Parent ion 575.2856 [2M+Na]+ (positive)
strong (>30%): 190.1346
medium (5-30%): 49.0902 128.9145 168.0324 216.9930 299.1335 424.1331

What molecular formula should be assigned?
C15H20N2O3
Structure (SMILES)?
O=C(NC1CCCC1)C1CC(=O)N(Cc2ccco2)C1
Instrument:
Bruker timsTOF Pro 2
Energy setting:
60 eV
CCS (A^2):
229.5
